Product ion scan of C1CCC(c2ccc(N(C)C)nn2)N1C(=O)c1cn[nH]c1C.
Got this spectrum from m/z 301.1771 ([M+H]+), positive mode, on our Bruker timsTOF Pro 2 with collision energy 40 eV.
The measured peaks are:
109.041 / 103 C5H5N2O+; 124.088 / 54 C6H10N3+
131.061 / 44 C8H7N2+; 132.069 / 76 C8H8N2+
133.078 / 167 C8H9N2+; 160.088 / 41 C9H10N3+
161.096 / 233; 164.119 / 116 C9H14N3+
174.104 / 69 C10H12N3+; 176.119 / 1000 C10H14N3+
193.146 / 87 C10H17N4+
